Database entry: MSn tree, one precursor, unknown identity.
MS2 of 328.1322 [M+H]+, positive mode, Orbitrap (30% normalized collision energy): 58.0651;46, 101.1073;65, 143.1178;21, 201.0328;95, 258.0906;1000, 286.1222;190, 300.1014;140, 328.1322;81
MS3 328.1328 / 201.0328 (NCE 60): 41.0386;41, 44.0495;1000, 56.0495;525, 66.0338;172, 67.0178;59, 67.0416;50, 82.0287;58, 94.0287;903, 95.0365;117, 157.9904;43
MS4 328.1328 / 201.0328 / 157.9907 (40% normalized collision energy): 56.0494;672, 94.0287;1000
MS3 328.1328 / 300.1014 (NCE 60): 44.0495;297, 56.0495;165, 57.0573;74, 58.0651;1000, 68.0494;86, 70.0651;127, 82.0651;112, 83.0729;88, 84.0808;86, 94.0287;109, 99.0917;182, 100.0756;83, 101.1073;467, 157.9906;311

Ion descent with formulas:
C14H22N3O4S+, minus C7H13NO gives C7H9N2O3S+, minus C2H5N gives C5H4NO3S+
C14H22N3O4S+, minus C2H4 gives C12H18N3O4S+
Q: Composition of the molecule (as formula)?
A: C14H21N3O4S
Q: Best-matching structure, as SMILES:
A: CCOc1ccncc1S(=O)(=O)N1CCCN(C(C)=O)CC1
